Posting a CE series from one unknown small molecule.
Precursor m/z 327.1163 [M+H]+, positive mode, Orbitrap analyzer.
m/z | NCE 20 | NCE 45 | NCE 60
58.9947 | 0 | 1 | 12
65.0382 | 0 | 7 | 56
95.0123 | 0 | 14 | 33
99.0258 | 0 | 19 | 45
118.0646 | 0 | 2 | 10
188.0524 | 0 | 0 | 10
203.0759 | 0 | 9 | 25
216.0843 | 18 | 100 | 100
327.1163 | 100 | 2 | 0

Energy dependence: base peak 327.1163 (C18H19N2O2S+) at low CE -> 216.0843 (C13H14NS+) at high CE.
FORMULA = C18H18N2O2S
SMILES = Cc1cccc(-c2nc(C)c(CCNC(=O)c3ccco3)s2)c1
